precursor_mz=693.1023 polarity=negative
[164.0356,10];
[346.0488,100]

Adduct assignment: [2M-H]-
Predicted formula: C17H14ClNO5
Identity: 3-[(1,3-dioxaindan-4-yl)formamido]-3-(3-chlorophenyl)propanoic acid
Tentative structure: O=C(O)CC(NC(=O)c1cccc2c1OCO2)c1cccc(Cl)c1
Instrument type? Bruker timsTOF Pro 2
Collision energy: stepped 20/40/60 eV
Collision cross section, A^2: 245.0
